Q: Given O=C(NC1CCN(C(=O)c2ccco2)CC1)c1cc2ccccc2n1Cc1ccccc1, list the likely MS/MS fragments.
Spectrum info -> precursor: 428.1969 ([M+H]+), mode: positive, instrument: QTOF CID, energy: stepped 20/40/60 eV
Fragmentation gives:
91.055(21) 95.013(6) 208.113(11) 216.082(14) 217.089(8) 221.093(12) 233.084(8) 234.093(100)
CCS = 198.7
